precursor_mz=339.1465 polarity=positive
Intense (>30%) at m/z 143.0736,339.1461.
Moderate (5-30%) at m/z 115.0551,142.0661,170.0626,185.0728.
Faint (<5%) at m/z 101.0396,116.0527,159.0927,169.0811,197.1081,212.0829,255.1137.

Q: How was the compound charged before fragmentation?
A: [M+H]+
Q: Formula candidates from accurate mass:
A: C11H24ClN6O2P (+1.6 ppm), C18H18N4O3 (+3.9 ppm), C9H21F3N4O6 (-6.2 ppm), C13H18F4N4O2 (+7.8 ppm), C13H27ClN4S2 (+7.9 ppm); 51 CHNOPSFCl formulas within 10 ppm
Q: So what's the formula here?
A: C18H18N4O3
Q: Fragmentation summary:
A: 255.1137 C15H15N2O2+, 185.0728 C11H9N2O+, 170.0626 C11H8NO+, 143.0736 C10H9N+, 142.0661 C10H8N+
Q: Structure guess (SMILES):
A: Cc1cc(C(=O)N2CCOCC2c2noc(C)n2)c2ccccc2n1
Q: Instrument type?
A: Bruker timsTOF Pro 2
Q: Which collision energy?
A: stepped 20/40/60 eV
